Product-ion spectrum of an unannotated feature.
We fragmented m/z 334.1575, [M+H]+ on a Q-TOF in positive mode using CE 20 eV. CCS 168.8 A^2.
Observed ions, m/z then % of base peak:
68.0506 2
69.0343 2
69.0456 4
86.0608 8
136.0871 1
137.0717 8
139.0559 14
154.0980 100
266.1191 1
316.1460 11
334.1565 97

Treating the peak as [M+H]+ leaves a neutral of 334.1575 - 1.0073 = 333.1502 Da.
Elemental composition C17H20FN3O3 (+4.1 ppm, RDBE 9), picked from 46 formulas within 10 ppm.
Product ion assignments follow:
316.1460 C17H19FN3O2+, loss of water (H2O)
154.0980 C7H12N3O+, loss of C10H9FO2
139.0559 C8H8FO+, loss of C9H13N3O2
86.0608 C4H8NO+, loss of C13H13FN2O2
69.0456 C3H5N2+, loss of C14H16FNO3
Substructure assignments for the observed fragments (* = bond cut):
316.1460 *C1CC(NC(=O)CCc2ccc(OC)c(F)c2)C1n1cccn1
154.0980 *NC1CC(O)C1n1cccn1
139.0559 *Cc1ccc(OC)c(F)c1
86.0608 *NC1CC(O)C1*
The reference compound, COc1ccc(CCC(=O)NC2CC(O)C2n2cccn2)cc1F, has the formula C17H20FN3O3.
